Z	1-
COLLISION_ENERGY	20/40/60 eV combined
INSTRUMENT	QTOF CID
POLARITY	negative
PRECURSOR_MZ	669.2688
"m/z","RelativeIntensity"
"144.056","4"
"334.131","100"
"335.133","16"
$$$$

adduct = [2M-H]-
formula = C18H17N5O2
name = N-[3-(dimethylcarbamoyl)phenyl]-3-(1H-1,2,4-triazol-5-yl)benzamide
smiles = N(C)(C)C(=O)c1cccc(NC(=O)c2cccc(-c3ncn[nH]3)c2)c1
